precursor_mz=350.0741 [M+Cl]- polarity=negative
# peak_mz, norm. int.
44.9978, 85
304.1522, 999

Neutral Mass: 315.1041
Formula: C16H17N3O2S
Groups: methoxy, benzene ring, thiophene, pyrimidine
Smiles: COc1ccc(CCNc2ncnc3sccc23)cc1OC
Name: N-[2-(3,4-dimethoxyphenyl)ethyl]thieno[2,3-d]pyrimidin-4-amine
Instrument: Orbitrap ID-X
Collision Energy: NCE 20%
